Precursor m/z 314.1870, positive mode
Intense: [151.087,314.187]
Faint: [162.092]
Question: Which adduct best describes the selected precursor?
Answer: [M+H]+
Question: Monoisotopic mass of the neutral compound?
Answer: 313.1790
Question: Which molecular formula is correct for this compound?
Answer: C18H23N3O2
Question: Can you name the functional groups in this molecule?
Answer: amide, benzene ring, pyrazole
Question: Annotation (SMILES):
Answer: Cc1ccc2c(c1)OC(C)CN2C(=O)c1cc(C(C)(C)C)n[nH]1
Question: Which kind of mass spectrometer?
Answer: Bruker timsTOF Pro 2
Question: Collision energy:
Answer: 20 eV
Question: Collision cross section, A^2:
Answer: 176.1
